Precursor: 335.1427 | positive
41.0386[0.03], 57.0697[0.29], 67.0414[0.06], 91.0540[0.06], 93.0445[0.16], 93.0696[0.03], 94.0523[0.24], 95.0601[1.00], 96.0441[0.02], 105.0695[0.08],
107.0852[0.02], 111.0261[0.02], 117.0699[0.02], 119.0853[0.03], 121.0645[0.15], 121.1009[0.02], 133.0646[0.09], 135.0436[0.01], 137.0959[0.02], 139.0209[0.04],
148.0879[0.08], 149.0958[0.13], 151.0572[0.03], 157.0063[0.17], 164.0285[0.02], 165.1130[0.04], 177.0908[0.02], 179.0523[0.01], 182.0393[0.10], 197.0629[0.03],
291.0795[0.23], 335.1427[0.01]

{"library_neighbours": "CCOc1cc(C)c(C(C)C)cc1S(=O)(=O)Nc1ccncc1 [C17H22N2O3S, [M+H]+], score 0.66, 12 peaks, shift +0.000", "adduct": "[M+H]+", "neutral_mass": "334.1351", "formula": "C17H22N2O3S", "smiles": "CCOc1ccc(C(C)(C)C)cc1S(=O)(=O)Nc1ccncc1", "instrument": "Orbitrap ID-X", "collision_energy": "NCE 60"}
